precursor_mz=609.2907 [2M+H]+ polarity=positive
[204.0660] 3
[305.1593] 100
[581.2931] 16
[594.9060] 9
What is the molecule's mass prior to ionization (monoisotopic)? 304.1423
What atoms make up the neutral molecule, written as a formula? C16H20N2O4
Parent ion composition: C32H41N4O8+
Does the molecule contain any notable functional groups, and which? carboxylic acid; amide; benzene ring; pyrrolidine
What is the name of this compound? rac-(3R,4R)-4-methyl-1-(3-propanamidobenzoyl)pyrrolidine-3-carboxylic acid
SMILES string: N(C(=O)CC)c1cccc(C(=O)N2CC(C)C(C(=O)O)C2)c1
Which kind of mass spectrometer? Bruker timsTOF Pro 2
Collision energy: 20 eV
CCS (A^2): 224.5
